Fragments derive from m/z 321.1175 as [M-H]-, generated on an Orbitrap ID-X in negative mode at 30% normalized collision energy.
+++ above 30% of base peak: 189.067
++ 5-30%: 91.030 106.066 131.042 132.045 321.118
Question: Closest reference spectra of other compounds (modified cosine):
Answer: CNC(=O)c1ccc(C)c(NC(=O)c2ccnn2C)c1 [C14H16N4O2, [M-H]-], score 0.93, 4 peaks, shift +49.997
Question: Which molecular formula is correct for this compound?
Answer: C15H16F2N4O2
Question: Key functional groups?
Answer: amide; benzene ring; pyrazole
Question: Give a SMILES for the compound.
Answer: CNC(=O)c1ccc(C)c(NC(=O)c2cn(C)nc2C(F)F)c1
